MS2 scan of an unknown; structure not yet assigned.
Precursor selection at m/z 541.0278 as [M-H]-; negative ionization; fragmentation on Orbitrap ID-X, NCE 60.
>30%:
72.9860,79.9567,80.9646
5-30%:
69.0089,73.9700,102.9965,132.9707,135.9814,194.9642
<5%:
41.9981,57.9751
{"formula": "C18H18N6O8S3", "name": "Cefonicid", "smiles": "O=C(O)C1=C(CSc2nnnn2CS(=O)(=O)O)CSC2C(NC(=O)C(O)c3ccccc3)C(=O)N12"}
